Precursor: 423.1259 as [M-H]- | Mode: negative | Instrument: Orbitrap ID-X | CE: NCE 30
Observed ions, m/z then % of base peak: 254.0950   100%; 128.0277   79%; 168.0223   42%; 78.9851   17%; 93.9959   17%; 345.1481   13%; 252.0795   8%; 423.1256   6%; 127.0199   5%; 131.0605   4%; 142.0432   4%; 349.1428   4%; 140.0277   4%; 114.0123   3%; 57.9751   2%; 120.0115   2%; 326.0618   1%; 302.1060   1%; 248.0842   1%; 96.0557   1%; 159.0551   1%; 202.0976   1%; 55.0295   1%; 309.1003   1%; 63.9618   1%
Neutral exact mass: 424.1351. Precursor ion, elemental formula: C17H23N6O3S2-. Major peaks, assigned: 345.1481 C16H21N6OS-; 131.0605 C8H7N2-; 128.0277 C4H6N3S-; 93.9959 CH4NO2S-; 78.9851 CH3O2S-. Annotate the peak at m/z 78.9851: CH3O2S-. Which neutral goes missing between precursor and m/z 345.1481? CH2O2S. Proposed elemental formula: C17H24N6O3S2. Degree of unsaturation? 9. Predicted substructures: amide; aniline nitrogen; sulfonamide; thioether; benzene ring; piperazine. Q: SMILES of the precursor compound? O=C(CSc1nnc(C)n1C)Nc1ccccc1N1CCN(S(C)(=O)=O)CC1. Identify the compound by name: 2-[(4,5-dimethyl-4H-1,2,4-triazol-3-yl)sulfanyl]-N-{2-[4-(methylsulfonyl)-1-piperazinyl]phenyl}acetamide.
